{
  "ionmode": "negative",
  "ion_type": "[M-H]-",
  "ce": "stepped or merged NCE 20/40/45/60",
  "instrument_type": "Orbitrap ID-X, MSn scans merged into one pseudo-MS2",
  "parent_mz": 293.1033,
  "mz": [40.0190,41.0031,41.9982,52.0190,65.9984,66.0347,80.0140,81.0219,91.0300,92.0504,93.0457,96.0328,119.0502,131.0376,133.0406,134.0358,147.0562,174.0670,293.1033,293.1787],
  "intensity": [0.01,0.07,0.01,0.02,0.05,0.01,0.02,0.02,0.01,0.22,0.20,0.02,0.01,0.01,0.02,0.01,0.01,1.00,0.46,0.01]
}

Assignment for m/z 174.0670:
C9H8N3O-
Chemical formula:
C16H14N4O2
In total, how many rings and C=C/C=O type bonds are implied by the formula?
12
Which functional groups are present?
amide, benzene ring, pyridine, pyrazole
Structure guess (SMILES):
Cc1[nH]n(-c2ccccn2)c(=O)c1C(=O)Nc1ccccc1
Exam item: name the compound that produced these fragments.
DMT1 blocker 1
